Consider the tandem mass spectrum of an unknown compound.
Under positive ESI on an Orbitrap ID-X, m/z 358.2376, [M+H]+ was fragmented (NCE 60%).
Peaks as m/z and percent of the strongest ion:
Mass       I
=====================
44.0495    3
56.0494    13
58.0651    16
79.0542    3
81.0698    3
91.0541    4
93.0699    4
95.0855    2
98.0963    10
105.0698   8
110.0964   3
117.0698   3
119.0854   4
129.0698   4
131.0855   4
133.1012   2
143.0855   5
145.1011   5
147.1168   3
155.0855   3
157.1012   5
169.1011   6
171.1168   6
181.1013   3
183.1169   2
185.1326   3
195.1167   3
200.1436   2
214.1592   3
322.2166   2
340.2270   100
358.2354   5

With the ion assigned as [M+H]+, the free molecule has mass 358.2376 - 1.0073 = 357.2303.
Got 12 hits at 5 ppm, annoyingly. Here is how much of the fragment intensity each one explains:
C22H31NO3 -0.2 ppm, 99%
C15H31N7OS -2.1 ppm, 80%
C17H32ClN5O +2.2 ppm, 75%
Of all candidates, C22H31NO3 explains the product ions best (-0.2 ppm, RDBE 8).
Top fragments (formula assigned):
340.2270 C22H30NO2+, loss of water (H2O)
105.0698 C8H9+, loss of C14H23NO3
98.0963 C6H12N+, loss of C16H20O3
58.0651 C3H8N+, loss of C19H24O3
56.0494 C3H6N+, loss of C19H26O3
What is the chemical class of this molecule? Lipids and lipid-like molecules / Prenol lipids
Solution: Songorine (C22H31NO3), SMILES OC1C(=C)C2CC13C1CC4C5(C)CCC(O)C4(C1N(CC)C5)C3CC2=O.
